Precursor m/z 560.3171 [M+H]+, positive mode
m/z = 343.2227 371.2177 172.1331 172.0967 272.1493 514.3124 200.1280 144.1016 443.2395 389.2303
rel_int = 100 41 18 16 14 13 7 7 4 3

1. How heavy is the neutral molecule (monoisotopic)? 559.3105
2. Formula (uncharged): C26H45N3O10
3. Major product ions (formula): 371.2177 C18H31N2O6+, 343.2227 C17H31N2O5+, 172.1331 C9H18NO2+
4. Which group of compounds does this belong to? Depsipeptides
5. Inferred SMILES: CC(O)C(=O)NC(C(=O)OC(C(=O)NC(C(=O)OC(C)C(=O)NC(C(=O)O)C(C)C)C(C)C)C(C)C)C(C)C
6. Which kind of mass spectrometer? Orbitrap ID-X
7. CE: 20% (normalized)
